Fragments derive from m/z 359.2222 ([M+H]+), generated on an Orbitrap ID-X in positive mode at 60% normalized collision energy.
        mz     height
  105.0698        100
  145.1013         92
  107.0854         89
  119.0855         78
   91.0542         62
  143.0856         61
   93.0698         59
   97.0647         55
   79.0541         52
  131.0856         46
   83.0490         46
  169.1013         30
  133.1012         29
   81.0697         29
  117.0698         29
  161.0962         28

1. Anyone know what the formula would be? C22H30O4
2. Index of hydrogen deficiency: 8
3. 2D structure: CC12CCC(=O)C=C1C=CC1C2CCC2(C)C1CCC2(O)CCC(=O)O
4. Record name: Canrenoic acid
